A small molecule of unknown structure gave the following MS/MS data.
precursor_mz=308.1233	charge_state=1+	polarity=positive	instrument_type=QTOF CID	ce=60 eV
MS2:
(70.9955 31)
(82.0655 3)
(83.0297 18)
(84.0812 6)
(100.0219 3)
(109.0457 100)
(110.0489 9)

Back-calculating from [M+H]+, 308.1233 - 1.0073 yields a neutral mass of 307.1160 Da.
Mass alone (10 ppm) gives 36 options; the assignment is C15H18FN3OS, error +1.8 ppm, RDBE 8.
Assigned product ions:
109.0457 C7H6F+, loss of C8H13N3OS; fluorobenzyl
84.0812 C5H10N+, loss of C10H9FN2OS; tetrahydropyridinium (piperidine type)
Structure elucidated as Fc1ccccc1COC1CCN(Cc2csnn2)CC1; its formula is C15H18FN3OS.
